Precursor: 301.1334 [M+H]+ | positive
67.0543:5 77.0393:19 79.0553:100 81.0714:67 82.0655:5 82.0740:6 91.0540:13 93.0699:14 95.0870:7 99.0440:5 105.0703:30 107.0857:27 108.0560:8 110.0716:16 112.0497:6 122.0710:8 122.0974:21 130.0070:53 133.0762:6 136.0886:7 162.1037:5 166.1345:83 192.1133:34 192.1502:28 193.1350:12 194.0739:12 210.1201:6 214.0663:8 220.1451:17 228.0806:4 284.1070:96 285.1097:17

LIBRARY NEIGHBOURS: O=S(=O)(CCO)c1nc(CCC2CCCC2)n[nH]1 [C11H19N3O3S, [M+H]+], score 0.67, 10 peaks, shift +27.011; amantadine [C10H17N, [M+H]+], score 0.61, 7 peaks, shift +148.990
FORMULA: C12H20N4O3S
NEUTRAL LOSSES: H3N (ammonia) to 284.1070
SMILES: CC(C(N)=O)S(=O)(=O)c1nc(CCC2CCCC2)n[nH]1
INSTRUMENT: Bruker timsTOF Pro 2
COLLISION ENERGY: 40 eV
CCS: 173.2
